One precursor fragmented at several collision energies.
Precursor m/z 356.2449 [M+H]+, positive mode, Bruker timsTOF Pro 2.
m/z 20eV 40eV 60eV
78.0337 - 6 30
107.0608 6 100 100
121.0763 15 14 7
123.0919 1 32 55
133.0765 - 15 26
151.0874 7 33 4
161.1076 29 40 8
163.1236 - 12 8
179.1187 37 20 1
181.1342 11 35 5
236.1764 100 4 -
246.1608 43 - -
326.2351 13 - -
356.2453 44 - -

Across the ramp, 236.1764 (C13H22N3O+) is the base peak at the low end and 107.0608 (C6H7N2+) at the high end.
Question: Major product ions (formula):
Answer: 326.2351 C19H28N5+, 246.1608 C14H20N3O+, 236.1764 C13H22N3O+, 181.1342 C10H17N2O+, 179.1187 C10H15N2O+, 163.1236 C10H15N2+, 161.1076 C10H13N2+, 151.0874 C8H11N2O+
Question: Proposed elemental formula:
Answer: C20H29N5O
Question: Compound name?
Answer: 1-(pyridin-2-yl)-N-[(2R,3S)-2-(1,3,5-trimethyl-1H-pyrazol-4-yl)oxolan-3-yl]piperidin-4-amine
Question: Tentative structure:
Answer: c1cccc(N2CCC(NC3CCOC3c3c(C)nn(C)c3C)CC2)n1
